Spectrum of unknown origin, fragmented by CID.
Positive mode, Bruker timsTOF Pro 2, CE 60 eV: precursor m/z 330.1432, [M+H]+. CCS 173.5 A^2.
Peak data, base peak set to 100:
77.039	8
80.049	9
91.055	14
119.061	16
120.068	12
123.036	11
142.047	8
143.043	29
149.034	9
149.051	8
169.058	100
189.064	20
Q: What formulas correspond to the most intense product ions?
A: 189.064 C8H8F3N2+; 120.068 C7H8N2+; 80.049 C5H6N+
Q: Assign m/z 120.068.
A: C7H8N2+
Q: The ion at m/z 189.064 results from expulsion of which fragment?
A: C7H11NO2
Q: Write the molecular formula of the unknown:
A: C15H18F3N3O2
Q: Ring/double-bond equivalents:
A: 7
Q: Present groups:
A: amide; alcohol; pyrazole; trifluoromethyl
Q: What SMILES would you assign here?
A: O=C(C1CCc2[nH]nc(C(F)(F)F)c2C1)N1CC(O)(C2CC2)C1
